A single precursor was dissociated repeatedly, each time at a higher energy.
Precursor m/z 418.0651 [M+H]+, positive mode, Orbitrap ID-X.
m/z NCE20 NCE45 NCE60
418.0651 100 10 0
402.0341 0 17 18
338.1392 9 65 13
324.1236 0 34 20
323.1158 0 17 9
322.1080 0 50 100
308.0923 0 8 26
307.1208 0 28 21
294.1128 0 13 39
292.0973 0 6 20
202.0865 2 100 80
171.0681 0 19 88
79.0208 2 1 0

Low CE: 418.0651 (C20H21BrNO4+) most intense. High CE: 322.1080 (C19H16NO4+) most intense.
FRAGMENTS: 402.0341 C19H17BrNO4+, 338.1392 C20H20NO4+, 324.1236 C19H18NO4+, 323.1158 C19H17NO4+, 322.1080 C19H16NO4+, 307.1208 C19H17NO3+, 294.1128 C18H16NO3+, 292.0973 C18H14NO3+
FORMULA: C20H20BrNO4
SMILES: COc1cc(Br)c(Cc2nccc3cc(OC)c(OC)cc23)cc1OC
NAME: 1-(2-bromo-4,5-dimethoxybenzyl)-6,7-dimethoxyisoquinoline
